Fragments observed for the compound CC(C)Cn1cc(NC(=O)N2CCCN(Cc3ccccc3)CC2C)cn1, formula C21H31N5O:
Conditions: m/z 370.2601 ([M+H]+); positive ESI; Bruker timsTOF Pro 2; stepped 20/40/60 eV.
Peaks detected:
<mz_values>205.171 91.055 162.128 113.108 370.260</mz_values>
<intensity_values>1.000 0.557 0.058 0.037 0.034</intensity_values>
Collision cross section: 195.9
